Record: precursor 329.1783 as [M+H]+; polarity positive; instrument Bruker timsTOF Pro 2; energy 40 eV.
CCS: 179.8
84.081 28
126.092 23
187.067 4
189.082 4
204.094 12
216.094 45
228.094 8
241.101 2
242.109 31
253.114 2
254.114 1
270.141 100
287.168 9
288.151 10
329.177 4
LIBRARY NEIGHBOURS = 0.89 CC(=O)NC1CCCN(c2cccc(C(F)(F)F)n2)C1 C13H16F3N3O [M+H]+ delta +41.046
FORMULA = C18H21FN4O
SMILES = C(C)(=O)NC1CCCN(c2nnc(-c3cccc(F)c3)cc2C)C1
NAME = N-{1-[6-(3-fluorophenyl)-4-methylpyridazin-3-yl]piperidin-3-yl}acetamide
